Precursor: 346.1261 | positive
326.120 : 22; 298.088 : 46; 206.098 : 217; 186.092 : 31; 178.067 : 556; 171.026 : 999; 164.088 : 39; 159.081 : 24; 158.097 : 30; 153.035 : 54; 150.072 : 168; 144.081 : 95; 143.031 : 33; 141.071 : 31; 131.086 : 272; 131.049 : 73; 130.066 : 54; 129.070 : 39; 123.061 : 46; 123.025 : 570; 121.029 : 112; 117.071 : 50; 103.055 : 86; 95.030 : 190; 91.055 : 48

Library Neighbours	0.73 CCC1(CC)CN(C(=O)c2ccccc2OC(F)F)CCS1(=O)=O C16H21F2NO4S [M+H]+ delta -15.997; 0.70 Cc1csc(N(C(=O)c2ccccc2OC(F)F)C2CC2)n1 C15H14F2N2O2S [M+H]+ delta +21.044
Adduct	[M+H]+
Candidate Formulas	C10H22F2N5O2PS (-3.4 ppm), C19H17F2NO3 (+3.4 ppm), C17H14F3N5 (-3.8 ppm), C11H25Cl2N5OS (+9.1 ppm); 69 CHNOPSFCl formulas within 10 ppm
Formula	C19H17F2NO3
Precursor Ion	C19H18F2NO3+
Smiles	O=C(c1ccccc1OC(F)F)N1CCC2(C1)OCc1ccccc12
Name	1'-[2-(difluoromethoxy)benzoyl]-3H-spiro[2-benzofuran-1,3'-pyrrolidine]
Instrument	Bruker timsTOF Pro 2
Collision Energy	40 eV
